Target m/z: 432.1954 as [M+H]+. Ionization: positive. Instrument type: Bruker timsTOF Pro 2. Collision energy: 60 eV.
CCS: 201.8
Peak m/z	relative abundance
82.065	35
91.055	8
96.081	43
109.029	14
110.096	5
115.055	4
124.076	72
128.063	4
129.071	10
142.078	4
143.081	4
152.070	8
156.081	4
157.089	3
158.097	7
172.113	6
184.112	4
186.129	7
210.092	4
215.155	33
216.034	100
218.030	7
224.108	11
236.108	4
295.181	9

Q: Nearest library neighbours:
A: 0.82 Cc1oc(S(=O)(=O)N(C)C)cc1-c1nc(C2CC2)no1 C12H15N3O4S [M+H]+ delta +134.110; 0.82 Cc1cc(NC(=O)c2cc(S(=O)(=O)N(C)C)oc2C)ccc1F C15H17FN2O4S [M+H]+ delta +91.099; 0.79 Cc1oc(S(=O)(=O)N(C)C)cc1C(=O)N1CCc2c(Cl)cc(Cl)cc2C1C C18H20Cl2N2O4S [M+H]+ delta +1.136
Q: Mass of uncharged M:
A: 431.1879
Q: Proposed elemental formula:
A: C22H29N3O4S
Q: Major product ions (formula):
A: 224.108 C15H14NO+, 216.034 C8H10NO4S+, 215.155 C14H19N2+, 129.071 C10H9+, 124.076 C7H10NO+, 109.029 C6H5O2+, 96.081 C6H10N+, 82.065 C5H8N+
Q: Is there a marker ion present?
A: 91.055 = benzyl/tropylium
Q: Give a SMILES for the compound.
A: Cc1oc(S(=O)(=O)N(C)C)cc1C(=O)N1Cc2ccccc2C2(CCN(C)CC2)C1
